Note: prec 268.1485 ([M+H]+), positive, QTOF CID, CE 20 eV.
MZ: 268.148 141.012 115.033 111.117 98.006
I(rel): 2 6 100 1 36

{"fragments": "141.012 C5H5N2OS+, 115.033 C4H7N2S+, 98.006 C4H4NS+", "formula": "C13H21N3OS", "groups": "urea; thiazole", "smiles": "CCC1(CNC(=O)NCc2cscn2)CCCC1", "name": "3-[(1-ethylcyclopentyl)methyl]-1-[(1,3-thiazol-4-yl)methyl]urea"}
